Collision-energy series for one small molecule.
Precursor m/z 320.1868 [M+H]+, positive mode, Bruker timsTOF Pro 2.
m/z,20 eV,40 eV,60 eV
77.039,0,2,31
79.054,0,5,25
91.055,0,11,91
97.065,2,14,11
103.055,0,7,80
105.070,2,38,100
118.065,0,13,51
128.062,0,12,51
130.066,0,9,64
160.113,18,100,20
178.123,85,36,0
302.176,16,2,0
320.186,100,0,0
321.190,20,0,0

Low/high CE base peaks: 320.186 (C18H26NO4+) / 105.070 (C8H9+).
1. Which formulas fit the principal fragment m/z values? 302.176 C18H24NO3+; 178.123 C11H16NO+; 160.113 C11H14N+; 130.066 C9H8N+; 128.062 C10H8+; 118.065 C8H8N+; 105.070 C8H9+; 103.055 C8H7+
2. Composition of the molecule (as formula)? C18H25NO4
3. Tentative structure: CC1CN(C(=O)C(O)C2CCOCC2)CC(c2ccccc2)O1
